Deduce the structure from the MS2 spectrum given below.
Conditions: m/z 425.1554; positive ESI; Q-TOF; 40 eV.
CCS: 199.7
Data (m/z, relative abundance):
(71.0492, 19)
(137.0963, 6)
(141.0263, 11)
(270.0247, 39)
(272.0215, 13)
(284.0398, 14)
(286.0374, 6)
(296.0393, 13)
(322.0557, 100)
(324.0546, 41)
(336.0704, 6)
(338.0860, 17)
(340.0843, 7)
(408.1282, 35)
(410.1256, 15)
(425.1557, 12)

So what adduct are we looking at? [M+H]+
Neutral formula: C20H23ClF2N4O2
In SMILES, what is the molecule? NC1CCCOC1C1CCN(c2cnn(-c3ccc(F)cc3F)c(=O)c2Cl)CC1
